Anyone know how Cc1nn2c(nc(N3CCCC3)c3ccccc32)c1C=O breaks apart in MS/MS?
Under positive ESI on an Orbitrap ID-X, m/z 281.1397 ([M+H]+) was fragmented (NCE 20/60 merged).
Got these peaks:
- tall (above 30% of base peak): 281.1396
- medium (5-30%): 143.0601 279.1241
- short (below 5%): 55.0541 211.0977 225.0770 225.1135 237.0770 239.0927
